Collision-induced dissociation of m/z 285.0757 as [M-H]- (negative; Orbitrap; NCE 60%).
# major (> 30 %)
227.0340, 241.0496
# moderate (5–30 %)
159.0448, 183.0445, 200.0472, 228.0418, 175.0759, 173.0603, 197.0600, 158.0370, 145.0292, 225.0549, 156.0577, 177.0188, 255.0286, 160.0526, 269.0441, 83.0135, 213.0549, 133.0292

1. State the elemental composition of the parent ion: C16H13O5-
2. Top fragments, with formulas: 241.0496 C14H9O4-, 227.0340 C13H7O4-, 200.0472 C12H8O3-, 183.0445 C12H7O2-, 159.0448 C10H7O2-
3. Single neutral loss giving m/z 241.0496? C2H4O
4. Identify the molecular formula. C16H14O5
5. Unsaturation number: 10
6. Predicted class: Phenylpropanoids and polyketides > Neoflavonoids > Neoflavans
7. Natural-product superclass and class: Shikimates and Phenylpropanoids; Flavonoids
8. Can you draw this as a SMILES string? COc1ccc(C2CC(=O)Oc3cc(O)cc(O)c32)cc1
9. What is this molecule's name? (4R)-5,7-dihydroxy-4-(4-methoxyphenyl)-3,4-dihydro-2H-1-benzopyran-2-one
